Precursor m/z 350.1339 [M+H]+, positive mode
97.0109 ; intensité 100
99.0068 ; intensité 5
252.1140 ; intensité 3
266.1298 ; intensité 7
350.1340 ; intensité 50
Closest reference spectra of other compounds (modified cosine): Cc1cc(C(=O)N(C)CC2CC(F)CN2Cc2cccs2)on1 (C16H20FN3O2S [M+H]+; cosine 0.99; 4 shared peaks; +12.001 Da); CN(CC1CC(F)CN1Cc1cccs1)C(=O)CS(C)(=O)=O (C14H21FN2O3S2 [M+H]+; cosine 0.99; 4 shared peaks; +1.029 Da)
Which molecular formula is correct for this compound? C17H20FN3O2S
m/z 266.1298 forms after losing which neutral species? C4H4S
List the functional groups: amide, tertiary amine, pyridine, pyrrolidine, thiophene
2D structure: Cn1ccc(C(=O)NCC2CC(F)CN2Cc2cccs2)cc1=O
Instrument: Bruker timsTOF Pro 2
CE: 20 eV
CCS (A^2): 182.4
